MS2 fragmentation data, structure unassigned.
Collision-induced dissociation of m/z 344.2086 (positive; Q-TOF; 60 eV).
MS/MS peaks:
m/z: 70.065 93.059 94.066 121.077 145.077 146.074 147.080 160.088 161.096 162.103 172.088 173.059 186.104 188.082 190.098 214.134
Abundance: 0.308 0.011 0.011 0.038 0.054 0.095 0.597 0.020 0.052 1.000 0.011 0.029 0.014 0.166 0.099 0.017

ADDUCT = [M+H]+
FORMULA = C18H25N5O2
SMILES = Cc1nc2cc(NC(=O)C3CCCN3C(=O)NC(C)C)ccc2n1C
